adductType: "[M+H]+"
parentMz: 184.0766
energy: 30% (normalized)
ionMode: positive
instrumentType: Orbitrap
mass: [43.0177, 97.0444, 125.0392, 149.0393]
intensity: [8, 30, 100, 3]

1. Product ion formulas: 149.0393 C9H6FO+; 97.0444 C6H6F+; 43.0177 C2H3O+
2. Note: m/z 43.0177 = C2H3O+
3. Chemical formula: C9H10FNO2
4. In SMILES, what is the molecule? NC(CC(=O)O)c1cccc(F)c1
